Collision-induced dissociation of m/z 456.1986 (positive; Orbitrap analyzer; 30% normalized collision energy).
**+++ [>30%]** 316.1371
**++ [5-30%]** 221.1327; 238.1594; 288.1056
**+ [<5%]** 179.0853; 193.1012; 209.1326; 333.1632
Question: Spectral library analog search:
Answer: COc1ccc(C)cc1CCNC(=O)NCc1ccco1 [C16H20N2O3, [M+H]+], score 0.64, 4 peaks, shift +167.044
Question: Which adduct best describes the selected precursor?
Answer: [M+NH4]+
Question: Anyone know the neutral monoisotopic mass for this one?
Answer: 438.1647
Question: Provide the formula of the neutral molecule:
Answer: C21H30N2O4S2
Question: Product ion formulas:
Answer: 316.1371 C18H22NO2S+, 288.1056 C16H18NO2S+, 238.1594 C17H20N+, 221.1327 C17H17+, 193.1012 C15H13+
Question: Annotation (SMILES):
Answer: N(CCc1ccc(-c2ccc(C(C)CNS(=O)(=O)C(C)C)cc2)cc1)S(C)(=O)=O
Question: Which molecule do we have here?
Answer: Mibampator
